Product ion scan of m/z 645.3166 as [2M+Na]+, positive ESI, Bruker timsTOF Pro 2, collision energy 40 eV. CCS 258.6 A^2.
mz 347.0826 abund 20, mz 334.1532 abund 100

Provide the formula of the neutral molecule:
C18H21N3O2
Main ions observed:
334.1532 C18H21N3NaO2+
